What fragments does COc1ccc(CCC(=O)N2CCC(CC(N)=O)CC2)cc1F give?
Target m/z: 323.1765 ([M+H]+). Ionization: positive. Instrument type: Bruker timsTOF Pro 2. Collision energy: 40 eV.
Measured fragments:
[82.0658 : 54% (C5H8N+), 83.0495 : 10% (C5H7O+), 126.0919 : 100% (C7H12NO+), 139.0559 : 92% (C8H8FO+), 143.1186 : 26% (C7H15N2O+), 153.0716 : 4% (C9H10FO+)]
